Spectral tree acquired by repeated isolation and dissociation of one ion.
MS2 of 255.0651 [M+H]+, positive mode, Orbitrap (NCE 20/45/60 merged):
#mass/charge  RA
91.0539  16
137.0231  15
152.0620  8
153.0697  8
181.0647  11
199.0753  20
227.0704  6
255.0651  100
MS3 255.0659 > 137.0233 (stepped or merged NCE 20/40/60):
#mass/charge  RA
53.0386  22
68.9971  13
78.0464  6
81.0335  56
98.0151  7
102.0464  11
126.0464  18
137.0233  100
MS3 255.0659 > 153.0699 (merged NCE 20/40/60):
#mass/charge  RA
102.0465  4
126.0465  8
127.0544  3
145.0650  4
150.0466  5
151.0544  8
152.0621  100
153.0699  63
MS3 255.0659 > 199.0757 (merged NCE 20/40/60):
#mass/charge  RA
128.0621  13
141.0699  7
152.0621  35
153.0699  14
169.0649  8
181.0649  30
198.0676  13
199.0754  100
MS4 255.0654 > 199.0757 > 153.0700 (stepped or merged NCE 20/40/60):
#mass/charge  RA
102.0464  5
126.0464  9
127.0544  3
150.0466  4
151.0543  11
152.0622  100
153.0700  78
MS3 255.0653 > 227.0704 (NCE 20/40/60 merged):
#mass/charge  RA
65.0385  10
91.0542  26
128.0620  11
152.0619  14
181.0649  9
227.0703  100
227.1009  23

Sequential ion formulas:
C15H11O4+ -(C2O2)-> C13H11O2+ -(CH2O2)-> C12H9+
C15H11O4+ -(CO)-> C14H11O3+
Based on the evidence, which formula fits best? C15H10O4
Natural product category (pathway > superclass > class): Shikimates and Phenylpropanoids > Isoflavonoids
Structural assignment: O=c1c(-c2ccc(O)cc2)coc2cc(O)ccc12
What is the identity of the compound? daidzein
source_family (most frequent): Fabaceae
